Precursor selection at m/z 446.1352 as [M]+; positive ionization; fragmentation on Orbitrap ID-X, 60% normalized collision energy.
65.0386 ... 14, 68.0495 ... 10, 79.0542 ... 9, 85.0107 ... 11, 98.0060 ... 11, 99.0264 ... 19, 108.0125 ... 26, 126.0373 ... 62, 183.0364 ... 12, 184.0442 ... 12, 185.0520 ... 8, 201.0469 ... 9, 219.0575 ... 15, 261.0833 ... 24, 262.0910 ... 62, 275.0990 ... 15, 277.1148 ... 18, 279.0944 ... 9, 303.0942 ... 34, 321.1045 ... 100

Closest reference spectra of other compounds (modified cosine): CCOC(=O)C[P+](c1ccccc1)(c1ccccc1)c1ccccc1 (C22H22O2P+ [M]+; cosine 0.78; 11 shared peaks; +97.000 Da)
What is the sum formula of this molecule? C26H25NO2PS+
Top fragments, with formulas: 321.1045 C20H18O2P+, 303.0942 C20H16OP+, 277.1148 C19H18P+, 261.0833 C18H14P+, 126.0373 C6H8NS+
Candidate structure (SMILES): Cc1ncsc1CCOC(=O)C[P+](c1ccccc1)(c1ccccc1)c1ccccc1
